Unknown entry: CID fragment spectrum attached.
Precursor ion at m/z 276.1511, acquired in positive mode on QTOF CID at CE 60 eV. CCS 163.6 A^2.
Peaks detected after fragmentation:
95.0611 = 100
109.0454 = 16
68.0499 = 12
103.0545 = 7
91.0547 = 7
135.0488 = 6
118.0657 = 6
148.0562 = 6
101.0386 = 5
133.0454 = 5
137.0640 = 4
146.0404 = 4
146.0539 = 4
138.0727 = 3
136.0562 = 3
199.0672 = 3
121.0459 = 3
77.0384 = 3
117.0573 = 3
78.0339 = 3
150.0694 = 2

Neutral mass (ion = [M+H]+): 276.1511 - 1.0073 = 275.1438 Da.
For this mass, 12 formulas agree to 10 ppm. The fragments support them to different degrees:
C15H18FN3O +1.6 ppm, 97%
C12H19F2N3O2 -2.6 ppm, 77%
C18H17N3 +5.7 ppm, 71%
C8H15F2N9 +7.2 ppm, 96%
C10H21N5O2S +8.1 ppm, 76%
Of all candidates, C15H18FN3O explains the product ions best (+1.6 ppm, RDBE 8).
Working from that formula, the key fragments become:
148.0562 C9H7FN+, loss of C6H12N2O
135.0488 C8H6FN+, loss of C7H13N2O
133.0454 C9H6F+, loss of C6H13N3O
118.0657 C8H8N+, loss of C7H11FN2O
109.0454 C7H6F+, loss of C8H13N3O; fluorobenzyl
103.0545 C8H7+, loss of C7H12FN3O
101.0386 C8H5+, loss of C7H14FN3O
91.0547 C7H7+, loss of C8H12FN3O; benzyl/tropylium
68.0499 C4H6N+, loss of C11H13FN2O
Likely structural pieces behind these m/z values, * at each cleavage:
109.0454 *C(*)c1ccccc1F
We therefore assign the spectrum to O1CCN(Cc2n[nH]cc2C)CC1c1ccccc1F, a compound of formula C15H18FN3O.
